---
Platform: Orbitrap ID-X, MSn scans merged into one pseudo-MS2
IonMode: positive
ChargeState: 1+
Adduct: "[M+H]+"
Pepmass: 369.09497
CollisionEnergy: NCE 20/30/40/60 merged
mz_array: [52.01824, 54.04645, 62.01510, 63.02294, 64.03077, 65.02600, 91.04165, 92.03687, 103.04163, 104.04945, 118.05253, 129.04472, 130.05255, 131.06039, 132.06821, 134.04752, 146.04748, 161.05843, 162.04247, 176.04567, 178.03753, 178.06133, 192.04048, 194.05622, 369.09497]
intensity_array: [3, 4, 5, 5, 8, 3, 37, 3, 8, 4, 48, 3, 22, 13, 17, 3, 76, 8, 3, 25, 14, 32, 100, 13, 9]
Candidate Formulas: C8H20Cl2F2N8S (0.0 ppm), C12H21Cl2F3N2O3 (-1.2 ppm), C16H12N6O5 (+2.1 ppm), C16H20F4OS2 (-4.0 ppm), C11H18ClF5N4S (+4.4 ppm); 72 CHNOPSFCl formulas within 5 ppm
Formula: C16H12N6O5
Fragments: 192.04048 C8H6N3O3+, 146.04748 C8H6N2O+, 118.05253 C7H6N2+
Groups: nitro; benzene ring; imidazole
Smiles: [nH]1c(COCc2nc3ccc([N+](=O)[O-])cc3[nH]2)nc2ccc([N+](=O)[O-])cc12
